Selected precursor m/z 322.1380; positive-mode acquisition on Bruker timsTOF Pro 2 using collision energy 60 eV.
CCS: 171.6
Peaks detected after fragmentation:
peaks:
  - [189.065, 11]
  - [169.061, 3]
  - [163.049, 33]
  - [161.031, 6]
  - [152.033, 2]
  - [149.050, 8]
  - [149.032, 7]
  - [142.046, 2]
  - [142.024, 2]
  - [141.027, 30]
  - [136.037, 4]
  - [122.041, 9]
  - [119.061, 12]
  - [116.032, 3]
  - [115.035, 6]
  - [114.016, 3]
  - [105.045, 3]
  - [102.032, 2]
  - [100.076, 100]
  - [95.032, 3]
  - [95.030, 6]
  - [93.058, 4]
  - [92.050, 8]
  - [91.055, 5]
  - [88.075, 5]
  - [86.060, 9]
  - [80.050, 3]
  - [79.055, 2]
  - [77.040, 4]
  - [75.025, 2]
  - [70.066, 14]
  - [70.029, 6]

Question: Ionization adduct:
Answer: [M+H]+
Question: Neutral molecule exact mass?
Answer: 321.1300
Question: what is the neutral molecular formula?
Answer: C13H18F3N3O3
Question: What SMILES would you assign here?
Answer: C(F)(F)(F)c1nn(CC(=O)N2CCOCC2)cc1CCCO
